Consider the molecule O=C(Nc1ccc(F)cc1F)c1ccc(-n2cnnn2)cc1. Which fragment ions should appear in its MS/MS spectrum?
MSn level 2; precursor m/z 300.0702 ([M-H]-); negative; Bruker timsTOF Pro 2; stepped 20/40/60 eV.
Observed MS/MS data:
m/z 88.0201 | 5 / 89.0040 | 3 / 115.0307 | 8 / 116.0386 | 3 / 117.0462 | 49 / 128.0318 | 5 C6H4F2N- / 136.0209 | 13 C7H3FNO- / 142.0412 | 50 / 181.0410 | 6 / 225.0465 | 6 / 232.0518 | 12 / 252.0585 | 100 / 300.0715 | 6 C14H8F2N5O-.
Ion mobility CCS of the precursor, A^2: 165.7
